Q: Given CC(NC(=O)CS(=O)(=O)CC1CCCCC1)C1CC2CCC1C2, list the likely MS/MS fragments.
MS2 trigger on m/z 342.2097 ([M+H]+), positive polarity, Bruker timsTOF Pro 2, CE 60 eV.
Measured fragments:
```text
peak_mz:65.0388, i:4, ion:C5H5+
peak_mz:67.0542, i:19, ion:C5H7+
peak_mz:77.0386, i:6
peak_mz:79.0542, i:32, ion:C6H7+
peak_mz:81.0699, i:100, ion:C6H9+
peak_mz:95.0857, i:3, ion:C7H11+
peak_mz:123.1175, i:3, ion:C9H15+
```
Ion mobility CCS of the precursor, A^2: 189.9
